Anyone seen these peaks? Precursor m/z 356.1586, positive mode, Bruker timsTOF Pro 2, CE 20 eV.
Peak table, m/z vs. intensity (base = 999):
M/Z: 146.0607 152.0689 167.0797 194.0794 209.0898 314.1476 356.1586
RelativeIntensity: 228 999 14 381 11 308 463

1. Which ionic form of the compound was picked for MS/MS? [M+H]+
2. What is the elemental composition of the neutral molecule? C17H20F3N3O2
3. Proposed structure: FC(F)(F)C1CCC(NCc2ccc(C#N)c(OC)c2)CN1C(C)=O
